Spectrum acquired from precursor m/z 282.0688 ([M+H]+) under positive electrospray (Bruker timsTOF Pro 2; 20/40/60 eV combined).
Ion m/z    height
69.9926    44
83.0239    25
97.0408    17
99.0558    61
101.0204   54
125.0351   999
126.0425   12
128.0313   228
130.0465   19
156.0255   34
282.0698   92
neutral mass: 281.0612
precursor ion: C12H10F2N3O3+
fragments: 156.0255 C7H4F2NO+; 128.0313 C6H4F2N+; 125.0351 C5H5N2O2+; 99.0558 C4H7N2O+; 69.9926 C2NO2+
formula: C12H9F2N3O3
rdbe: 9
groups: amide, benzene ring, aryl fluoride
smiles: Cc1cc(NC(=O)C(=O)Nc2ccc(F)c(F)c2)no1
